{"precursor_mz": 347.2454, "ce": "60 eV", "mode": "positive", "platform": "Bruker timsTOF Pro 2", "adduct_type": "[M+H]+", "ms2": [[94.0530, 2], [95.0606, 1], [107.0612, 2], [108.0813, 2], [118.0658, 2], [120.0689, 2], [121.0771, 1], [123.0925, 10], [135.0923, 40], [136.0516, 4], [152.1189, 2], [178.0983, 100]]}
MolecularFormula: C19H30N4O2. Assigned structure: O=C(NCc1cnc2n1CCCC2)NC1CCC2(CCOCC2)CC1.
